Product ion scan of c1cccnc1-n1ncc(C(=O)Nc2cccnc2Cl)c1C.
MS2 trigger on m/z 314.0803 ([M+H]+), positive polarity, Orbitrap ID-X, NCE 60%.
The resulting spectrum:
[96.044;100, 186.066;69 (C10H8N3O+), 119.060;27, 278.104;21 (C15H12N5O+), 185.082;18 (C10H9N4+), 145.039;17, 131.060;14, 78.034;9 (C5H4N+), 137.034;9, 158.071;8 (C9H8N3+), 117.057;8, 94.028;4 (C5H4NO+), 160.087;3 (C9H10N3+), 130.065;3, 82.029;3, 56.049;3]
